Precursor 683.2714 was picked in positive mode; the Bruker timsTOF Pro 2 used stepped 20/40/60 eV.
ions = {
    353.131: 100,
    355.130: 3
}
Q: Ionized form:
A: [2M+Na]+
Q: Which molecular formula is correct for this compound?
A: C18H22N2O2S
